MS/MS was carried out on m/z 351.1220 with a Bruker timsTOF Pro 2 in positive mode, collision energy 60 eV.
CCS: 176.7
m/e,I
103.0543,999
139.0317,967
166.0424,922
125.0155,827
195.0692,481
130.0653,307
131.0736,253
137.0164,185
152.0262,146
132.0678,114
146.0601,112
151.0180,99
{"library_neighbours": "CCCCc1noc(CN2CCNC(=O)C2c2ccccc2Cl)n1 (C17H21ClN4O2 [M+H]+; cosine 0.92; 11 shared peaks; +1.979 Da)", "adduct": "[M+H]+", "neutral_mass": "350.1146", "formula": "C16H19ClN4O3", "fragments": "195.0692 C10H12ClN2+, 166.0424 C9H9ClN+, 125.0155 C7H6Cl+", "name": "3-(2-chlorophenyl)-4-{[3-(2-methoxyethyl)-1,2,4-oxadiazol-5-yl]methyl}piperazin-2-one", "smiles": "COCCc1noc(CN2CCNC(=O)C2c2ccccc2Cl)n1"}
